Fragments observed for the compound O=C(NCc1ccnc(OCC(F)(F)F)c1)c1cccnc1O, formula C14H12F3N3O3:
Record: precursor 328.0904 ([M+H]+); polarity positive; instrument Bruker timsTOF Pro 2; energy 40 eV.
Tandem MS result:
(122.0242 : 100) <C6H4NO2+>
(123.0559 : 87)
(227.0695 : 70)
(207.0743 : 39) <C8H10F3N2O+>
(206.0667 : 35) <C8H9F3N2O+>
(199.0745 : 32)
(94.0292 : 14) <C5H4NO+>
(178.0482 : 11) <C7H7F3NO+>
(190.0478 : 10) <C8H7F3NO+>
(95.0606 : 7) <C5H7N2+>
(226.0617 : 7)
(107.0609 : 5) <C6H7N2+>
